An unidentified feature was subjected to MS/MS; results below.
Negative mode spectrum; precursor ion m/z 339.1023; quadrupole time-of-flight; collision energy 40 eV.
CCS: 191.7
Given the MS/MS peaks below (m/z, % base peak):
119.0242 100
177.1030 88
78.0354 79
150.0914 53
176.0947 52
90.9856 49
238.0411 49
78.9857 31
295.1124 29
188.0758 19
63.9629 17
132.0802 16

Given [M-H]-, one obtains M = 339.1023 + 1.0073 = 340.1096 Da.
The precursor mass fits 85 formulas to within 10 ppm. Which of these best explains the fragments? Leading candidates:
C15H20N2O5S +0.8 ppm, 100%
C14H18FN4O3P -1.4 ppm, 89%
C13H22F2N2O2S2 +1.5 ppm, 83%
C10H15F3N6O4 -3.3 ppm, 83%
C9H21N6O4PS +3.9 ppm, 100%
Tied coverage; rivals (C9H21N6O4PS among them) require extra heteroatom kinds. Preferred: C15H20N2O5S, +0.8 ppm, RDBE 7.
Consistent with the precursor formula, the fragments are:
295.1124 C14H19N2O3S-, loss of carbon dioxide (CO2)
238.0411 C10H10N2O3S-, loss of C5H9O2
177.1030 C10H13N2O-, loss of C5H6O4S
119.0242 C6H3N2O-, loss of C9H16O4S
90.9856 C2H3O2S-, loss of C13H16N2O3
78.9857 CH3O2S-, loss of C14H16N2O3
78.0354 C5H4N-, loss of C10H15NO5S
Which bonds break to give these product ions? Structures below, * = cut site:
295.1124 *c1ccc(C(=O)N(CCCC)C2CCS(=O)(=O)C2)cn1
238.0411 *c1ccc(C(=O)N(*)C2CCS(=O)(=O)C2)cn1
177.1030 *c1ccc(C(=O)N(*)CCCC)cn1
78.0354 *c1ccc(*)nc1
The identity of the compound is CCCCN(C(=O)c1ccc(C(=O)O)nc1)C1CCS(=O)(=O)C1, formula C15H20N2O5S.
